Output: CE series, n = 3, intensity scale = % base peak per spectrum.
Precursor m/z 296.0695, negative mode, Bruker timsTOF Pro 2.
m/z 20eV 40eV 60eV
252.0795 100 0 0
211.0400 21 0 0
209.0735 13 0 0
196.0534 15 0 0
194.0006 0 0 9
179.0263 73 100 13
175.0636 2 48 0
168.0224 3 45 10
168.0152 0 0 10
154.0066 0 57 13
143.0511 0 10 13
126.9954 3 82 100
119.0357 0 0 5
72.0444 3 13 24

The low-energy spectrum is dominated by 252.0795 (C13H15ClNO2-), the high-energy spectrum by 126.9954 (C6H4ClO-).
Question: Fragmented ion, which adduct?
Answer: [M-H]-
Question: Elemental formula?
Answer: C14H16ClNO4
Question: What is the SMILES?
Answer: CC(C(=O)O)C(=O)NC1CCCOc2cc(Cl)ccc21
